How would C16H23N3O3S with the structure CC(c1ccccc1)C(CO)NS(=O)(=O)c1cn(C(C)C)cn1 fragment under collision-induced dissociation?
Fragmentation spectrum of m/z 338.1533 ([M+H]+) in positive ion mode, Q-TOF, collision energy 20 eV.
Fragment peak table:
- (105.071,7) C8H9+
- (131.087,7) C10H11+
- (173.039,14)
- (190.065,85)
- (192.062,5)
- (338.154,100) C16H24N3O3S+
CCS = 180.3
